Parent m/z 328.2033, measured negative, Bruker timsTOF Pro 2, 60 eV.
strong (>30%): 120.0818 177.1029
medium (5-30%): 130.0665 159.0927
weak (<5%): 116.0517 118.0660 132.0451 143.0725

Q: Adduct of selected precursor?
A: [M-H]-
Q: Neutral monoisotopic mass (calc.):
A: 329.2103
Q: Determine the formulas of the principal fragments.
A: 177.1029 C10H13N2O-, 159.0927 C10H11N2-, 143.0725 C10H9N-, 130.0665 C9H8N-, 120.0818 C8H10N-
Q: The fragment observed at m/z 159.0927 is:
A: C10H11N2-
Q: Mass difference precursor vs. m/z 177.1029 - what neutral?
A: C9H13NO
Q: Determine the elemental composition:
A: C19H27N3O2
Q: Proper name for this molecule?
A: N-{[(2-ethylphenyl)carbamoyl]methyl}-2-{octahydrocyclopenta[b]pyrrol-1-yl}acetamide
Q: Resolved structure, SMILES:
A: CCc1ccccc1NC(=O)CNC(=O)CN1CCC2CCCC21
